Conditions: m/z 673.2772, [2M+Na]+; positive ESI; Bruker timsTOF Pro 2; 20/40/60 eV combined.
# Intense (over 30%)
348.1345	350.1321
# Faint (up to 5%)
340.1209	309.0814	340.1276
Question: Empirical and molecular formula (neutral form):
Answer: C17H24ClNO3
Question: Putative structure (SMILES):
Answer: C(C(=O)NCC(C)(O)C1CCCCC1)c1ccc(O)cc1Cl
